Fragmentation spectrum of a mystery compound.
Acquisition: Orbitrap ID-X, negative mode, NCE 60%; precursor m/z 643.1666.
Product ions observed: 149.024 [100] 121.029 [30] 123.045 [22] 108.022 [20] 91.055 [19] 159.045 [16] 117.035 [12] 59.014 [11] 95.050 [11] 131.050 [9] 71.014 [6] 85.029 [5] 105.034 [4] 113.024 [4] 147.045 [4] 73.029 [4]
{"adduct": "[M+HCOO]-", "precursor_ion": "C31H31O15-", "formula": "C30H30O13", "rdbe": "16", "class": "Lipids and lipid-like molecules > Saccharolipids", "np_class": "Shikimates and Phenylpropanoids; Phenylethanoids (C6-C2)", "groups": "ester; ketone; alcohol; glycoside; benzene ring", "smiles": "O=C1C=CC(O)(CC(=O)OCC2OC(OC(=O)CC3(O)C=CC(=O)C=C3)C(OC(=O)Cc3ccccc3)C(O)C2O)C=C1", "name": "Jacaglabroside b", "reported_from": "Jacaranda glabra"}
